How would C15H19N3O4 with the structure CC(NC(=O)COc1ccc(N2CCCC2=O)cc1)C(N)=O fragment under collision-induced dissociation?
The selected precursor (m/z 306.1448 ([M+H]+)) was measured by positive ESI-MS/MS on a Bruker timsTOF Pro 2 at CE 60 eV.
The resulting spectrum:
Ion m/z	RA	label
69.0337	151	C4H5O+
104.0502	338	C7H6N+
105.0577	128	C7H7N+
106.0660	276	C7H8N+
115.0547	245	C9H7+
117.0577	324	C8H7N+
122.0608	477	C7H8NO+
132.0447	343	C8H6NO+
132.0806	162	C9H10N+
160.0764	1000	C10H10NO+
162.0921	371	C10H12NO+
178.0873	518	C10H12NO2+
Collision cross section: 163.2
